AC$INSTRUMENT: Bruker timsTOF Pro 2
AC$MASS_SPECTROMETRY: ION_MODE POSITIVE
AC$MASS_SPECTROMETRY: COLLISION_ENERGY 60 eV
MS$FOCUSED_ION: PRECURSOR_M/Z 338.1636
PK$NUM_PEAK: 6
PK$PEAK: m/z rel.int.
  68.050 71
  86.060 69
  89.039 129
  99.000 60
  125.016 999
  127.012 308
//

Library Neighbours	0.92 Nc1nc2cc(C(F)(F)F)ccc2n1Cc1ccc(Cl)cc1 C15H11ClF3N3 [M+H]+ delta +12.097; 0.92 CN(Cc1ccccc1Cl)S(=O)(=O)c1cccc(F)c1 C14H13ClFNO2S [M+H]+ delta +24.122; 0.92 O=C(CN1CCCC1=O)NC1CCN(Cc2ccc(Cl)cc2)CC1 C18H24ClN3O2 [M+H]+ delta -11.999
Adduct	[M+H]+
Formula	C17H24ClN3O2
Fragments	125.016 C7H6Cl+, 89.039 C7H5+, 86.060 C4H8NO+, 68.050 C4H6N+
Diagnostic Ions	125.016 = chlorobenzyl
Rdbe	7
Smiles	O=C(NC1CCN(Cc2ccc(Cl)cc2)CC1)C1CC(O)CN1
